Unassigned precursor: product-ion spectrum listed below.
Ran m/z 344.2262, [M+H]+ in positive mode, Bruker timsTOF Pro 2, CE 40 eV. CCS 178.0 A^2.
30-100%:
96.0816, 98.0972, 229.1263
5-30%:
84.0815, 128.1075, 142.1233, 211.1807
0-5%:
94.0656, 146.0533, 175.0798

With [M+H]+ as the ion type, we get M = 344.2262 - 1.0073 = 343.2189.
Of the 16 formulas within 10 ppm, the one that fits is C16H27F2N5O (+1.6 ppm, RDBE 5).
Fragments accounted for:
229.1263 C10H15F2N4+, loss of C6H13NO
142.1233 C8H16NO+, loss of C8H12F2N4
128.1075 C7H14NO+, loss of C9H14F2N4
98.0972 C6H12N+, loss of C10H16F2N4O
96.0816 C6H10N+, loss of C10H18F2N4O
Fragment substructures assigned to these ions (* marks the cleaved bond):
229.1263 *CC1CCCN1Cc1ncnn1CC(F)F
142.1233 *C(*)CN1CC(C)OC(C)C1
128.1075 *CN1CC(C)OC(C)C1
98.0972 *CC1CCCN1C*
These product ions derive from CC1CN(CC2CCCN2Cc2ncnn2CC(F)F)CC(C)O1, molecular formula C16H27F2N5O.
